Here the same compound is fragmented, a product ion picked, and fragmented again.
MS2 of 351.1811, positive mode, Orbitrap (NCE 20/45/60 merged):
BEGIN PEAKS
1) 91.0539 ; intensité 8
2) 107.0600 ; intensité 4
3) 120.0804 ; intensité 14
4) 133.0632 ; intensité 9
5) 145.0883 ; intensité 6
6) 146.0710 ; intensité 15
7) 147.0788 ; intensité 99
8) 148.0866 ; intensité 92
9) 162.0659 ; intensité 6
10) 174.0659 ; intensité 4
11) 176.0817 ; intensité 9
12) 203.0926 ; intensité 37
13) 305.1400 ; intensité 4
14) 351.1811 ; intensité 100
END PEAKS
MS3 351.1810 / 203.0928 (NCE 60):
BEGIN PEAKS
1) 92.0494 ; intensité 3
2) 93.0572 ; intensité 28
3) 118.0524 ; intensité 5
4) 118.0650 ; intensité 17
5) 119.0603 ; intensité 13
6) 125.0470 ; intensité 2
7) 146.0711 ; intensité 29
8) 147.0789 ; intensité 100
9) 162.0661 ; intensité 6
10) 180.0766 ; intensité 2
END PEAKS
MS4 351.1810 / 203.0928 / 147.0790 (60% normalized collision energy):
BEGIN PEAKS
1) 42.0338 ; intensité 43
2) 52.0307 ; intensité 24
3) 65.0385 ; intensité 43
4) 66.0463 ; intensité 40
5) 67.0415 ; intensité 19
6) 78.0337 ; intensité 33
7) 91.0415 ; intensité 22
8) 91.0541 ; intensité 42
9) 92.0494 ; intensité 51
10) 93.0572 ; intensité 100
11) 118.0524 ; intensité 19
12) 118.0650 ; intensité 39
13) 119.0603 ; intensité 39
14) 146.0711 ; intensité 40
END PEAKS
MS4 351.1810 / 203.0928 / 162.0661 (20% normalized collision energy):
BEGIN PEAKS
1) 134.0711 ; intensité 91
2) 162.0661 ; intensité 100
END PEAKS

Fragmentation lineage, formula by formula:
C20H23N4O2+, minus C10H12O gives C10H11N4O+, minus C2H2NO gives C8H9N3+
C20H23N4O2+, minus C10H12O gives C10H11N4O+, minus C2H3N gives C8H8N3O+
1. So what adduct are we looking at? [M+H]+
2. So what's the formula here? C20H22N4O2
3. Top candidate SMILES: Cc1cc(C(=O)N2CCC(CO)(c3ccccc3)C2)c2c(C)[nH]nc2n1
